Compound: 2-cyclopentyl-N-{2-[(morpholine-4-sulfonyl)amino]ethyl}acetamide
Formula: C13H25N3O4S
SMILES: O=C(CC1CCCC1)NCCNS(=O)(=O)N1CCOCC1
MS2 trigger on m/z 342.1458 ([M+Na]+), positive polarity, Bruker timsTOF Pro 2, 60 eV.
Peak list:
113.107   100 C6H13N2+
70.066   74 C4H8N+
123.026   29
84.081   24 C5H10N+
67.055   22 C5H7+
97.077   13 C5H9N2+
135.026   12
98.083   9 C5H10N2+
67.052   8
111.028   8
82.064   7 C5H8N+
177.074   7
127.123   5 C7H15N2+
95.049   5 C6H7O+
117.069   5
112.100   5 C6H12N2+
153.037   4
109.011   4
